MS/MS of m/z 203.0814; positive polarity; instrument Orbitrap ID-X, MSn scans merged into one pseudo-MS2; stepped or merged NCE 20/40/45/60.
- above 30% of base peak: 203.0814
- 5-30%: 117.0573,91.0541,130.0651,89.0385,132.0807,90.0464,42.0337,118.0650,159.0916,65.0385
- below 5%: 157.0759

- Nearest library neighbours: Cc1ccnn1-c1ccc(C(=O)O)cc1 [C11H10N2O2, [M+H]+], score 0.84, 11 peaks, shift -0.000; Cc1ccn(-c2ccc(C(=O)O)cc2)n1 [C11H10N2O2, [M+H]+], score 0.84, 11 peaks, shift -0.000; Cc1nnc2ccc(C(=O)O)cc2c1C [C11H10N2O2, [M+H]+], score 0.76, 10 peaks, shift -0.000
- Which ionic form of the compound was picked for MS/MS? [M+H]+
- Monoisotopic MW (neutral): 202.0742
- Formulas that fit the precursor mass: C11H10N2O2 (-0.5 ppm), C8H14ClF3 (+2.5 ppm), C6H11ClN6 (+3.7 ppm)
- What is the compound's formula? C11H10N2O2
- Report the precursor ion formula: C11H11N2O2+
- Annotate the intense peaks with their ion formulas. 159.0916 C10H11N2+, 157.0759 C10H9N2+, 89.0385 C7H5+
- Equivalents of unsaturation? 8
- Structure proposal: Cn1cc(-c2cccc(C(=O)O)c2)cn1
